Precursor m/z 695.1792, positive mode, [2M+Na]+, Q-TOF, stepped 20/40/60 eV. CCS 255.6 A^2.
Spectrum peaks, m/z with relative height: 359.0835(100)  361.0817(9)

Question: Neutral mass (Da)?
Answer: 336.0944
Question: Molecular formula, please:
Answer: C16H17FN2O3S
Question: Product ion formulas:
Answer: 359.0835 C16H17FN2NaO3S+
Question: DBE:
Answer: 9
